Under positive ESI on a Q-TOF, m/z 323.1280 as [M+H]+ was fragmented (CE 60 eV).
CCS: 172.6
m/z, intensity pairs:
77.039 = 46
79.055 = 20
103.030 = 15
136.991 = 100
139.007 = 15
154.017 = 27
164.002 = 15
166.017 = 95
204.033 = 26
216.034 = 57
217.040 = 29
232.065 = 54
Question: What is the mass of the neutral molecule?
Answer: 322.1197
Question: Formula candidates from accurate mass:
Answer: C11H20FN4O4P (+0.3 ppm), C20H18O4 (+0.7 ppm), C15H19ClN4O2 (+3.3 ppm), C21H14N4 (-3.5 ppm), C12H20ClF5N2 (-8.7 ppm); 59 CHNOPSFCl formulas within 10 ppm
Question: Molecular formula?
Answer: C15H19ClN4O2
Question: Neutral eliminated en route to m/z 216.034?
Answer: C4H13NO2
Question: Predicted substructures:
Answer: amide, alcohol, nitrile, pyridine, piperidine, aryl chloride
Question: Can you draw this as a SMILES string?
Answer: CN(C)C(=O)CC1(O)CCCN(c2ncc(C#N)cc2Cl)C1
Question: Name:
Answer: 2-[1-(3-chloro-5-cyanopyridin-2-yl)-3-hydroxypiperidin-3-yl]-N,N-dimethylacetamide
